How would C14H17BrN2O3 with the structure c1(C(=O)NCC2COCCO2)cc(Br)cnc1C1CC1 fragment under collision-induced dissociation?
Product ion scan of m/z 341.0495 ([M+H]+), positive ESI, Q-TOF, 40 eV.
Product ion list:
223.971:999[C9H7BrNO+] 117.058:704[C8H7N+] 195.976:406[C8H7BrN+] 145.053:405[C9H7NO+] 116.050:59[C8H6N+] 194.969:46[C8H6BrN+] 252.998:35[C10H10BrN2O+] 90.047:24
